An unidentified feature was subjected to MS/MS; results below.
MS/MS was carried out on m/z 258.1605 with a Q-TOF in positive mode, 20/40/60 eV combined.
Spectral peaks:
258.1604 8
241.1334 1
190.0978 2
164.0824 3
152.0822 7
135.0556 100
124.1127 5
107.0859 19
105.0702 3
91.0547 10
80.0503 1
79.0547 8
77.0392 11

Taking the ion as [M+H-H2O]+, the neutral mass is 258.1605 + 17.0033 = 275.1638 Da.
10 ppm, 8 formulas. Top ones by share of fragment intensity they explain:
C15H21N3O2 +1.5 ppm, 99%
C12H22FN3O3 -2.7 ppm, 37%
C13H26NO3P -4.5 ppm, 33%
C8H18FN9O +7.1 ppm, 34%
Fragment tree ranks C15H21N3O2 first (+1.5 ppm, RDBE 7).
Key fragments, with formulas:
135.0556 C7H7N2O+, loss of C8H13N
107.0859 C8H11+, loss of C7H9N3O
91.0547 C7H7+, loss of C8H13N3O
79.0547 C6H7+, loss of C9H13N3O
77.0392 C6H5+, loss of C9H15N3O
Bond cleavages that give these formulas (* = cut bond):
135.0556 *C(=O)c1n[nH]c2c1CCC2
107.0859 *CC1(C2(*)CCC2)CC1
91.0547 *C1(C2(*)CC2)CCC1
Hit: N-{[1-(1-hydroxycyclobutyl)cyclopropyl]methyl}-1H,4H,5H,6H-cyclopenta[c]pyrazole-3-carboxamide, C15H21N3O2, O=C(NCC1(C2(O)CCC2)CC1)c1n[nH]c2c1CCC2
